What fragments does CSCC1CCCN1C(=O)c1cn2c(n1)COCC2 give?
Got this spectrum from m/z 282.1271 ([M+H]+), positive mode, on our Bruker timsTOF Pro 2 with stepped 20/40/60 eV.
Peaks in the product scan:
Ion m/z               Relative intensity    label
-----------------------------------------------------------------
79.0297               3                     C4H3N2+
107.0245              21                    C5H3N2O+
151.0508              100                   C7H7N2O2+
180.0775              22                    C8H10N3O2+
234.1247              23                    C12H16N3O2+
282.1276              33                    C13H20N3O2S+
